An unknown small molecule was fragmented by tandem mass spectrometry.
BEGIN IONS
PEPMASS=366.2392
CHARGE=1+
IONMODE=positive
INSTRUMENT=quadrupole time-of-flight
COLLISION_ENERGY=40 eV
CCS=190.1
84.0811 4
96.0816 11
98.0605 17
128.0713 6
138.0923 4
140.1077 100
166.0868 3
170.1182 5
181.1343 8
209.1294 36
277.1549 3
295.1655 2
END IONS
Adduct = [M+H]+
Formula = C19H31N3O4
Smiles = C(CC(=O)O)C1CCCN(C(=O)C2CCCN(C(=O)N3CCCC3)C2)C1
